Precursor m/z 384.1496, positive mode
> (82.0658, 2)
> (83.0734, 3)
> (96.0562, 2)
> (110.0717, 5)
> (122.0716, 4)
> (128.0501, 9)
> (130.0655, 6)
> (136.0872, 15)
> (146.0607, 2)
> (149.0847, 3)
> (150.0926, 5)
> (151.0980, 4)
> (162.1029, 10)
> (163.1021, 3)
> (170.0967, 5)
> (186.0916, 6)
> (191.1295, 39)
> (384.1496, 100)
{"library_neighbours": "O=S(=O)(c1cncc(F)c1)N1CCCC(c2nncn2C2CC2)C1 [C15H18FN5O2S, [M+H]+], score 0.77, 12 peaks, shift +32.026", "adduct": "[M+H]+", "formula": "C19H21N5O2S", "precursor_ion": "C19H22N5O2S+", "fragments": "191.1295 C10H15N4+; 162.1029 C9H12N3+; 151.0980 C7H11N4+; 136.0872 C7H10N3+; 130.0655 C9H8N+; 128.0501 C9H6N+; 122.0716 C6H8N3+; 110.0717 C5H8N3+", "smiles": "O=S(=O)(c1cnc2ccccc2c1)N1CCCC(c2nncn2C2CC2)C1", "instrument": "Bruker timsTOF Pro 2", "collision_energy": "20/40/60 eV combined", "ccs": "191.0"}
